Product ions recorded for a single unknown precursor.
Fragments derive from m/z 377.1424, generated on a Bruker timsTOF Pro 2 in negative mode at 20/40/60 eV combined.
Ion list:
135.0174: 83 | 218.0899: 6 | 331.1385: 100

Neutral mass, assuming [M+HCOO]-: 377.1424 - 44.9982 = 332.1442 Da.
Formula: C14H19F3N4O2, -5.5 ppm, RDBE 6 (one of 51 candidates at 10 ppm).
Product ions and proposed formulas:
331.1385 C14H18F3N4O2-, loss of formic acid from the adduct (CH2O2)
218.0899 C9H11F3N3-, loss of C6H9NO4
135.0174 C4H2F3N2-, loss of C11H18N2O4
Annotated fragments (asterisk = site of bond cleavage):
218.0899 *N1CCC(n2ccc(C(F)(F)F)n2)CC1
135.0174 *n1ccc(C(F)(F)F)n1
Formula C14H19F3N4O2 - structure O=C(NC1CCOC1)N1CCC(n2ccc(C(F)(F)F)n2)CC1.
